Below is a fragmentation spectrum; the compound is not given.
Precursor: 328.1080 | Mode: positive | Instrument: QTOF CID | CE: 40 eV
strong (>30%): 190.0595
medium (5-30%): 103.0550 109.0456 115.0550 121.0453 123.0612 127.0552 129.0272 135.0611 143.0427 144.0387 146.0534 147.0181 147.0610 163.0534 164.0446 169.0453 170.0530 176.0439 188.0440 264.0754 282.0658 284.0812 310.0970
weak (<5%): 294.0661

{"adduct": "[M+H]+", "precursor_ion": "C15H14F4N3O+", "fragments": "310.0970 C15H12F4N3+, 294.0661 C14H8F4N3+, 284.0812 C13H10F4N3+, 282.0658 C13H8F4N3+, 147.0610 C10H8F+, 127.0552 C7H8FO+, 121.0453 C8H6F+", "formula": "C15H13F4N3O", "rdbe": "9", "groups": "benzene ring; morpholine; pyrimidine; trifluoromethyl; aryl fluoride", "smiles": "C1C(c2ccc(F)cc2)OCCN1c1nccc(C(F)(F)F)n1"}
